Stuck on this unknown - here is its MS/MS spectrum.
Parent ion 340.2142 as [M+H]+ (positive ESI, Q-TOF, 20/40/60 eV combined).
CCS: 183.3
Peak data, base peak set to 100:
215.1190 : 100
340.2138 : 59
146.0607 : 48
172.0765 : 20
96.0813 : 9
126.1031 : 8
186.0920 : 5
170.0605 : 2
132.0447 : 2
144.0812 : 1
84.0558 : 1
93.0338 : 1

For [M+H]+ the neutral molecule weighs 340.2142 - 1.0073 = 339.2069.
Formula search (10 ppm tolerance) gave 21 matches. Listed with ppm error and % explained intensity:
C16H26FN5O2 -0.4 ppm, 99%
C11H27ClFN9 +2.1 ppm, 99%
C19H25N5O +3.0 ppm, 100%
Equal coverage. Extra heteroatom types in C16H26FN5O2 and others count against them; C19H25N5O stands (+3.0 ppm, RDBE 10).
Given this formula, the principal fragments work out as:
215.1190 C13H15N2O+, loss of C6H11N3
186.0920 C12H12NO+, loss of C7H14N4
172.0765 C11H10NO+, loss of C8H16N4
146.0607 C9H8NO+, loss of C10H18N4
126.1031 C6H12N3+, loss of C13H14N2O
96.0813 C6H10N+, loss of C13H16N4O
Everything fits CCCn1c(C)nnc1CN1CCCC(c2nc3ccccc3o2)C1, a C19H25N5O molecule.
